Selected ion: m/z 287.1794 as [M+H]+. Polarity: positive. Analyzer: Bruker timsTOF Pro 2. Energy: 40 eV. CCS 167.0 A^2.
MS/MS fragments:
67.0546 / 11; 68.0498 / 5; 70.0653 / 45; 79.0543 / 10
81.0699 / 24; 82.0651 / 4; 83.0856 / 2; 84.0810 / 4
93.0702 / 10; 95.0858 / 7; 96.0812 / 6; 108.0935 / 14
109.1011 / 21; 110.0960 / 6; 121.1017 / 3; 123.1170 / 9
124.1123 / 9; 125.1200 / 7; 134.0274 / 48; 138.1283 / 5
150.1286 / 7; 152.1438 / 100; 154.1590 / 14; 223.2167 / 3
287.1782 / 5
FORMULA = C14H26N2O2S
SMILES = O=S(=O)(N1CCCC1)N1CCC2(CCCCC2)CC1
